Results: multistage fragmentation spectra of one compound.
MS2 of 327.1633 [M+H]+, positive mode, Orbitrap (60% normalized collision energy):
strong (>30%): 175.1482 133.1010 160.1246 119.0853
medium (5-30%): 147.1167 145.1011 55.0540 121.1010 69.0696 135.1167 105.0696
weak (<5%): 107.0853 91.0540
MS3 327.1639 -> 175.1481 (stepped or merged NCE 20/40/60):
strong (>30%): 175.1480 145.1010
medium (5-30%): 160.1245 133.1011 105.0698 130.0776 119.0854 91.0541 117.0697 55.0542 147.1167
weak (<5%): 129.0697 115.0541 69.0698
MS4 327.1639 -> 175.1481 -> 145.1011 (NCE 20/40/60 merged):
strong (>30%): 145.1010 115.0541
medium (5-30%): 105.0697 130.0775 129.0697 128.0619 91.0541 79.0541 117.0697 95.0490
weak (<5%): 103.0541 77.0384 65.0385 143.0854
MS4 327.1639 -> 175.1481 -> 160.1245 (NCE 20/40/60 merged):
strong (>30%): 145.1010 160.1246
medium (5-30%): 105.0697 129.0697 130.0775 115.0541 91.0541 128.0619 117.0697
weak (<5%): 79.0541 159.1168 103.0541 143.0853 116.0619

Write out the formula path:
C18H23N4S+ -(C5H4N4S)-> C13H19+ -(C2H6)-> C11H13+
C18H23N4S+ -(C5H4N4S)-> C13H19+ -(CH3)-> C12H16+
- What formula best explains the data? C18H22N4S
- Structural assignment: Cc1cc(C(C)(C)C)cc(C)c1CSc1ncnc2nc[nH]c12
